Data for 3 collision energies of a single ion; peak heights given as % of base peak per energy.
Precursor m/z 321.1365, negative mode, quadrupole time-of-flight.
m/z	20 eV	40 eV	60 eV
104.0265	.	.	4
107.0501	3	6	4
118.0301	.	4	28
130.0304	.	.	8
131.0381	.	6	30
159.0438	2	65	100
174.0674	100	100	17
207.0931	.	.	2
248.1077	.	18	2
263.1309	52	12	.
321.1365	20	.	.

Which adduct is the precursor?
[M-H]-
Annotate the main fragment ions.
263.1309 C16H15N4-; 174.0674 C9H8N3O-; 118.0301 C7H4NO-
Neutral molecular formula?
C18H18N4O2
Common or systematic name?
2-[4-(1-methyl-1H-1,2,4-triazol-5-yl)phenoxy]-N-(3-methylphenyl)acetamide
Top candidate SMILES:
Cc1cccc(NC(=O)COc2ccc(-c3ncnn3C)cc2)c1
